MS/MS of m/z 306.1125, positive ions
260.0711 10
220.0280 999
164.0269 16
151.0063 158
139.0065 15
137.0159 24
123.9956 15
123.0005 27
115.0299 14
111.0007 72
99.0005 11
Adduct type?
[M+H]+
Formulas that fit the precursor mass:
C14H16ClN5O (+2.9 ppm), C14H24ClNS2 (+4.4 ppm), C12H20FN3OS2 (+6.7 ppm); 45 CHNOPSFCl formulas within 10 ppm
Which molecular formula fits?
C14H16ClN5O
The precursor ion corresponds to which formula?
C14H17ClN5O+
Interpreted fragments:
220.0280 C10H7ClN3O+, 111.0007 C6H4Cl+
Proposed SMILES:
Cc1nn(-c2cccc(Cl)c2)nc1C(=O)N1CCC(N)C1
MS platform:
Bruker timsTOF Pro 2
Collision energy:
40 eV
CCS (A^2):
174.2
